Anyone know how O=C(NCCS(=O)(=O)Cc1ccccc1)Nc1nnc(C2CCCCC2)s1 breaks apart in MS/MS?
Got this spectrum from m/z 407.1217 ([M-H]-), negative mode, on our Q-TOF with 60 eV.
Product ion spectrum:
strong (>30%): 182.075 72.987
medium (5-30%): 121.077 63.963
weak (<5%): 140.056
